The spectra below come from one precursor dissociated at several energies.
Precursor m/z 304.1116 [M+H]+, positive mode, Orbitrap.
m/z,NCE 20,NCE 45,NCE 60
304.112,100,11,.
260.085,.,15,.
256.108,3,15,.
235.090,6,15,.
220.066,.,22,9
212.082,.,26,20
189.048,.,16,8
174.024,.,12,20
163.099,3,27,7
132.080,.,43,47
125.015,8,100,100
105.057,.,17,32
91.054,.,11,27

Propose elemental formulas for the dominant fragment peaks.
260.085 C13H14N3OS+, 256.108 C14H14N3O2+, 212.082 C12H10N3O+, 189.048 C10H9N2S+, 174.024 C9H6N2S+, 163.099 C10H13NO+, 132.080 C9H10N+, 105.057 C7H7N+
Which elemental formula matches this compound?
C15H17N3O2S
Report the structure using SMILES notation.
CSc1nccc(Oc2ccc(N3CCOCC3)cc2)n1
